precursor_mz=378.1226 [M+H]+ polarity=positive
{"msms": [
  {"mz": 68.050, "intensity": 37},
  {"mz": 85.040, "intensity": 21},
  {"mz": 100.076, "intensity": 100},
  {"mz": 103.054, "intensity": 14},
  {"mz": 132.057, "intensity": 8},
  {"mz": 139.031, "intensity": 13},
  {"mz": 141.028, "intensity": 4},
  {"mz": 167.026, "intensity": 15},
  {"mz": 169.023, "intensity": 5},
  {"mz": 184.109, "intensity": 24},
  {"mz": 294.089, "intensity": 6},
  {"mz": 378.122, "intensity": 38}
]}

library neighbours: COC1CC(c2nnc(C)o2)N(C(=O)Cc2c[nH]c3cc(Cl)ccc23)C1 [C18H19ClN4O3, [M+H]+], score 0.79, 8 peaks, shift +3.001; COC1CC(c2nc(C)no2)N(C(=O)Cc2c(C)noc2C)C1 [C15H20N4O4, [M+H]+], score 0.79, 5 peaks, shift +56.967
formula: C18H20ClN3O4
fragments: 184.109 C8H14N3O2+; 100.076 C5H10NO+; 68.050 C4H6N+
groups: amide, methoxy, benzene ring, pyrrolidine, aryl chloride
smiles: COC1CC(c2nnc(C)o2)N(C(=O)C2COc3ccc(Cl)cc3C2)C1
instrument: Bruker timsTOF Pro 2
collision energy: 20/40/60 eV combined
ccs: 182.6
